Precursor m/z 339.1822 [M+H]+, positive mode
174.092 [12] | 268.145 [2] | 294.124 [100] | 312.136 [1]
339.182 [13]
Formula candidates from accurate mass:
C11H24ClFN8O (+1.1 ppm), C19H22N4O2 (+1.9 ppm), C17H32Cl2O2 (-8.9 ppm); 39 CHNOPSFCl formulas within 10 ppm
Assigned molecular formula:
C19H22N4O2
Main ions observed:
294.124 C17H16N3O2+, 174.092 C11H12NO+
Best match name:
N-ethyl-6-({[3-(2-oxopyrrolidin-1-yl)phenyl]methyl}amino)pyridine-3-carboxamide
SMILES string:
c1c(CNc2ccc(C(=O)NCC)cn2)cccc1N1CCCC1=O
MS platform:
Bruker timsTOF Pro 2
Which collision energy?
20 eV
CCS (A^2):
183.3
